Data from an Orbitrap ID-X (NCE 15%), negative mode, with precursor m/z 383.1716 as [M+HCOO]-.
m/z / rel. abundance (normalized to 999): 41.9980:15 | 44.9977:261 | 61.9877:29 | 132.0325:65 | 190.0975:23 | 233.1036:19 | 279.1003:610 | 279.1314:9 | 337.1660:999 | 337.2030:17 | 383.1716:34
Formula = C19H22N4O2
Groups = tertiary amine, urea, benzene ring
Smiles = CN(C)Cc1noc2ccc(NC(=O)NCCc3ccccc3)cc12
